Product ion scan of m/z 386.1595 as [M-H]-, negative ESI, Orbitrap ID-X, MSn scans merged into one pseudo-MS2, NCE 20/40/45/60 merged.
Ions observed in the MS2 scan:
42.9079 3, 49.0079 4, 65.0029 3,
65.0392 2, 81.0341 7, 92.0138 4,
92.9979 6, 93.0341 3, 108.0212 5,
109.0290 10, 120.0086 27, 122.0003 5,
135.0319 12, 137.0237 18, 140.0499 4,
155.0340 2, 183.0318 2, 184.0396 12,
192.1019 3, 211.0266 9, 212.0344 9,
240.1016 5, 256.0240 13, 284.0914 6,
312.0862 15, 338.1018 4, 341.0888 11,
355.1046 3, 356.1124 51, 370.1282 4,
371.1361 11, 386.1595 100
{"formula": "C21H25NO6", "smiles": "COc1cc(C(=O)Nc2ccc(C(=O)OCC(C)C)cc2)cc(OC)c1OC"}
